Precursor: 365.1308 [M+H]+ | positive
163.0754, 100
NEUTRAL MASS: 364.1235
CANDIDATE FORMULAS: C18H18F2N2O4 (+0.2 ppm), C17H16N8S (+4.6 ppm), C9H17F5N8S (+5.0 ppm); 58 CHNOPSFCl formulas within 5 ppm
FORMULA: C18H18F2N2O4
FRAGMENTS: 163.0754 C10H11O2+
RDBE: 10
INSTRUMENT: Orbitrap ID-X
COLLISION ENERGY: NCE 15
